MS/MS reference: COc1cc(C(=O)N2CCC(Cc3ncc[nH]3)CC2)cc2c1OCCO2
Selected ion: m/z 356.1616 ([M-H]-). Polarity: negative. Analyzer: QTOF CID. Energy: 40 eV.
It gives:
strong (>30%): 147.0927 328.1308
medium (5-30%): 135.0931 208.0585 208.0649 326.1475
weak (<5%): 80.0369 120.0685 145.0769 165.0216 226.1338 300.1303 300.1438 356.1687
